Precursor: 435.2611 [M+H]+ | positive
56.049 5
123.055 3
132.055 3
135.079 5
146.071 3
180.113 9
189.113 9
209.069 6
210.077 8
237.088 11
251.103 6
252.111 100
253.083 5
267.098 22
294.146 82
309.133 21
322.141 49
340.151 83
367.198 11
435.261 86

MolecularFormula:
C23H30N8O
Fragment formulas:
367.198 C18H23N8O+; 322.141 C16H16N7O+; 309.133 C15H15N7O+; 294.146 C15H16N7+; 251.103 C13H11N6+; 210.077 C11H8N5+; 209.069 C11H7N5+; 189.113 C10H13N4+
Identify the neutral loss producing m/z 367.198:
C5H8
Any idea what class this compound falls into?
Organoheterocyclic compounds > Diazinanes > Piperazines
Candidate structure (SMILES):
CN(C)C(=O)c1cc2cnc(Nc3ccc(N4CCNCC4)cn3)nc2n1C1CCCC1
Record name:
Ribociclib
Which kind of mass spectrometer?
Orbitrap ID-X, MSn scans merged into one pseudo-MS2
Which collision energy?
merged NCE 20/40/45/60
